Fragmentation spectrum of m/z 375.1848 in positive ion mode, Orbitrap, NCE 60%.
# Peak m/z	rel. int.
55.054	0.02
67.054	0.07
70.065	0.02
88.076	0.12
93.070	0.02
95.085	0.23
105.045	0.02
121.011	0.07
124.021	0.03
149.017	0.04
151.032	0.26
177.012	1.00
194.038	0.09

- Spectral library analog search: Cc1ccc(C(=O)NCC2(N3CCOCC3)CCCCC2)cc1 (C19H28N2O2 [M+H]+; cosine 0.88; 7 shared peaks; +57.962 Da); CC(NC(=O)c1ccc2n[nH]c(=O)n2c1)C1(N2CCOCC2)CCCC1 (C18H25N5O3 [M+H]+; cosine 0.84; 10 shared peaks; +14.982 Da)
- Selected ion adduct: [M+H]+
- Which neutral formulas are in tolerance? C19H26N4O2S (-0.3 ppm), C19H23F5N2 (-1.6 ppm), C13H32Cl2N6S (-2.9 ppm), C11H25ClF2N8O2 (+4.9 ppm); 39 CHNOPSFCl formulas within 5 ppm
- Molecular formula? C19H26N4O2S
- The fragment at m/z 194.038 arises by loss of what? C11H19NO
- Structure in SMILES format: CC(NC(=O)c1ccc(-c2ccn[nH]2)s1)C1(N2CCOCC2)CCCC1
